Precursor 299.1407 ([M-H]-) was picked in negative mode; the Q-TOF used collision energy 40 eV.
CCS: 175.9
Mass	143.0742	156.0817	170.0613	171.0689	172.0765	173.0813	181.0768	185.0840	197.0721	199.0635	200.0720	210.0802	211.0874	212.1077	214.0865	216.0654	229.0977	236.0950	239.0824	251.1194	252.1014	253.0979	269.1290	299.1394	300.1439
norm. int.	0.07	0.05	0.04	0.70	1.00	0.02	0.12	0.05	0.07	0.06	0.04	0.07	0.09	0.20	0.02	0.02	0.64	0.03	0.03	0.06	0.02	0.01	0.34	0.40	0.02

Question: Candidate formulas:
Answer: C17H20N2O3 (+1.9 ppm), C15H22F2N2S (+2.7 ppm), C8H25N6O2PS (-5.8 ppm), C12H26F2N2S2 (-8.6 ppm); 32 CHNOPSFCl formulas within 10 ppm
Question: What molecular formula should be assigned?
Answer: C17H20N2O3
Question: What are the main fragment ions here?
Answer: 229.0977 C13H13N2O2-; 172.0765 C11H10NO-; 171.0689 C11H9NO-
Question: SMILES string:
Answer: Cc1cc(C)c2ncc(C(=O)N(C)C3CCOC3)c(O)c2c1
